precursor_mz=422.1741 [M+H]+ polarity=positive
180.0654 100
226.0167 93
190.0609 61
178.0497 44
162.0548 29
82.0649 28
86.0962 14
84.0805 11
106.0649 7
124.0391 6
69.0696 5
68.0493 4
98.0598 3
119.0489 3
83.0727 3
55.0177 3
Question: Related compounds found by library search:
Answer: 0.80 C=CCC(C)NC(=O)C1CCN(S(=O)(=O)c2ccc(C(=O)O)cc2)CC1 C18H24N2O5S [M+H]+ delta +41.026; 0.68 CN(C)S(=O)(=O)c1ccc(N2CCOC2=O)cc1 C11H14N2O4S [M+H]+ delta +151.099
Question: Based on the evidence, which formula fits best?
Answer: C20H27N3O5S
Question: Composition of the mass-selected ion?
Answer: C20H28N3O5S+
Question: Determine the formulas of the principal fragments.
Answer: 226.0167 C9H8NO4S+; 162.0548 C9H8NO2+; 86.0962 C5H12N+; 84.0805 C5H10N+; 82.0649 C5H8N+
Question: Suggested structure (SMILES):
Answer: CC1Oc2ccc(S(=O)(=O)N3CCC(C(=O)NC4CCCC4)CC3)cc2NC1=O
Question: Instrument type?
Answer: Orbitrap ID-X
Question: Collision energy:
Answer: NCE 60%
